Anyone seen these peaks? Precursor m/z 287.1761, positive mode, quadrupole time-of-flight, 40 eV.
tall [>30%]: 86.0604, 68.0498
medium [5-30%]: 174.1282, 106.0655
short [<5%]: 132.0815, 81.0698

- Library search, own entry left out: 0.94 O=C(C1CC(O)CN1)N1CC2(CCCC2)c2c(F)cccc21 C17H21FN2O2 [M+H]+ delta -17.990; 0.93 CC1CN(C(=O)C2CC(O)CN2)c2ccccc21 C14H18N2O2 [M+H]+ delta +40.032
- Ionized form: [M+H]+
- Monoisotopic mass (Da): 286.1681
- Formula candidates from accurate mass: C14H23FN2O3 (-1.6 ppm), C8H24FN6O2P (+2.0 ppm), C17H22N2O2 (+2.4 ppm), C14H26ClF3 (+4.6 ppm), C10H19FN8O (+7.8 ppm); 16 CHNOPSFCl formulas within 10 ppm
- Formula: C17H22N2O2
- Annotated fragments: 174.1282 C12H16N+; 106.0655 C7H8N+; 86.0604 C4H8NO+; 68.0498 C4H6N+
- Which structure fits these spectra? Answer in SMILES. O=C(C1CC(O)CN1)N1CC2(CCCC2)c2ccccc21
